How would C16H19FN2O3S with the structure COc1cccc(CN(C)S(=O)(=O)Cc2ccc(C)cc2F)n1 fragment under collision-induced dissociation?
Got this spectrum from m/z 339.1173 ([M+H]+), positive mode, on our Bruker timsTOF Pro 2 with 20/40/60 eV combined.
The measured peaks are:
>30%: 123.0613
5-30%: 77.0395; 103.0549; 275.1562
<5%: 122.0600; 151.0871; 153.1030
CCS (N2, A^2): 173.6
